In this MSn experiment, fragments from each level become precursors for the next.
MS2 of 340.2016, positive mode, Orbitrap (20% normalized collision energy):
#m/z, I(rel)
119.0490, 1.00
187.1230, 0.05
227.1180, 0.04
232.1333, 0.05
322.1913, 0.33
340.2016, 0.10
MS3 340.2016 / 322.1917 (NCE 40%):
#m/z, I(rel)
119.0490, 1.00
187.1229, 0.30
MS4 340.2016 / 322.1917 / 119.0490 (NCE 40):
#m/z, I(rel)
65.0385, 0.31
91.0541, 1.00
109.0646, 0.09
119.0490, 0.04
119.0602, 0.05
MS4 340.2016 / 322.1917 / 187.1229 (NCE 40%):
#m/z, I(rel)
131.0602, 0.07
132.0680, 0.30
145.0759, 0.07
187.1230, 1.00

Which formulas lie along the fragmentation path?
C20H26N3O2+, minus H2O gives C20H24N3O+, minus C12H17N3 gives C8H7O+
C20H26N3O2+, minus H2O gives C20H24N3O+, minus C8H9NO gives C12H15N2+
{"adduct": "[M+H]+", "formula": "C20H25N3O2", "smiles": "C(CCCC(=O)Nc1ccccc1N)CNC(=O)c1ccc(C)cc1"}
